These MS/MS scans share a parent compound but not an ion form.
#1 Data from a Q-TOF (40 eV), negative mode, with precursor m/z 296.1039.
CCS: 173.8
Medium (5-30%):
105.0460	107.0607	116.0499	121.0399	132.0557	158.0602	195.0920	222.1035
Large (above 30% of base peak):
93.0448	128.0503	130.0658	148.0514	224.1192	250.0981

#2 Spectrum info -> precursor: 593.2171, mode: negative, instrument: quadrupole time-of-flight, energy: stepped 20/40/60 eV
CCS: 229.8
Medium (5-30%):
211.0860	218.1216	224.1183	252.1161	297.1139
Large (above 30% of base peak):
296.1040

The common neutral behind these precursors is 297.1112 from 296.1039 as [M-H]-, 297.1122 from 593.2171 as [2M-H]-.
formula: C16H15N3O3
fragments: from the [2M-H]- precursor, 296.1040 C16H14N3O3-, 252.1161 C15H14N3O-, 224.1183 C14H14N3-, 211.0860 C13H11N2O-
smiles: Cc1cnc(C(=O)N2Cc3ccccc3CC2C(=O)O)cn1
